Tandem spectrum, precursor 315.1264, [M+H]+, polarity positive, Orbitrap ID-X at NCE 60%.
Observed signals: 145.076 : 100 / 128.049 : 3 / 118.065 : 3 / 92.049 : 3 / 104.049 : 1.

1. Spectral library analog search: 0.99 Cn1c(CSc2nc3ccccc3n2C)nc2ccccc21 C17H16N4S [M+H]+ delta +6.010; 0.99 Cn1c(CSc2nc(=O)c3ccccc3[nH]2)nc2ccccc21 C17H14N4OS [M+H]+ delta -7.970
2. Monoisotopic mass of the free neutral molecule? 314.1201
3. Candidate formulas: C15H20ClFN2O2 (-1.9 ppm), C16H18N4OS (-3.2 ppm), C16H15FN4O2 (+3.9 ppm); 22 CHNOPSFCl formulas within 5 ppm
4. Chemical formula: C16H18N4OS
5. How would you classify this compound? Benzimidazoles
6. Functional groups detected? thioether, benzene ring, imidazole, pyrimidine
7. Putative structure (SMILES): S(Cc1nc2ccccc2n1C)c1nc(=O)cc(CCC)[nH]1
